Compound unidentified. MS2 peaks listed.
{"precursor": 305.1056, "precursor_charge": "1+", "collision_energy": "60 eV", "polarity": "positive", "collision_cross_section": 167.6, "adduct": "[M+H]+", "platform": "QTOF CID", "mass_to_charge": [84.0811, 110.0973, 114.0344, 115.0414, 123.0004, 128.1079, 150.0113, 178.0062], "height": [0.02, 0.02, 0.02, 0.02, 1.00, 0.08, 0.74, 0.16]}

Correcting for [M+H]+, the parent compound comes out at 305.1056 - 1.0073 = 304.0983 Da.
Mass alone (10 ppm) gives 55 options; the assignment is C16H17ClN2O2, error +1.5 ppm, RDBE 9.
Consistent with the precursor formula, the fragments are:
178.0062 C9H5ClNO+, loss of C7H13NO
150.0113 C8H5ClN+, loss of C8H13NO2
128.1079 C7H14NO+, loss of C9H4ClNO
Suggested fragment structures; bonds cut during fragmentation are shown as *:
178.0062 *C(=O)c1[nH]c2ccccc2c1Cl
150.0113 *c1[nH]c2ccccc2c1Cl
128.1079 *N1CCOC2CCCC21
Our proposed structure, O=C(c1[nH]c2ccccc2c1Cl)N1CCOC2CCCC21, matches the formula C16H17ClN2O2.
